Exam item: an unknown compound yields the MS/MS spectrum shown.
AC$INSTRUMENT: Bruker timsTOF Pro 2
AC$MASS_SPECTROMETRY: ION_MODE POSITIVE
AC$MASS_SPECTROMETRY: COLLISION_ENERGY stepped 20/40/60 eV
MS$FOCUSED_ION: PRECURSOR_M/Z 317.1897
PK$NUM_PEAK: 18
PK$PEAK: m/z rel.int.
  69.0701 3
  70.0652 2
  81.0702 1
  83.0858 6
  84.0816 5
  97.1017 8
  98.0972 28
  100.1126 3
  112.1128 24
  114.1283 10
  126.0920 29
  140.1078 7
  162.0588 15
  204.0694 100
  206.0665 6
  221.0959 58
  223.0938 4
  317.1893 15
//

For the [M+H]+ case the neutral comes to 317.1897 - 1.0073 = 316.1824 Da.
Accurate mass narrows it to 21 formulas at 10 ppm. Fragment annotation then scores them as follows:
C15H28N2O3S +1.1 ppm, 97%
C16H21FN6 +4.0 ppm, 85%
C8H25FN8O2S +6.0 ppm, 84%
The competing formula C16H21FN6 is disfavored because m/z 126.0920, explained by C15H28N2O3S as C7H12NO+, is not a subformula ion of it.
Formula C15H28N2O3S matches the most product ion signal (+1.1 ppm, 3 rings plus double bonds).
Major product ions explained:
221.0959 C8H17N2O3S+, loss of C7H12
204.0694 C8H14NO3S+, loss of C7H15N
162.0588 C6H12NO2S+, loss of C9H17NO
140.1078 C8H14NO+, loss of C7H15NO2S
126.0920 C7H12NO+, loss of C8H17NO2S
114.1283 C7H16N+, loss of C8H13NO3S
112.1128 C7H14N+, loss of C8H15NO3S
98.0972 C6H12N+, loss of C9H17NO3S
97.1017 C7H13+, loss of C8H16N2O3S
Structure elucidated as CC1CCC(NS(=O)(=O)CC(=O)N2CCCC(C)C2)CC1; its formula is C15H28N2O3S.
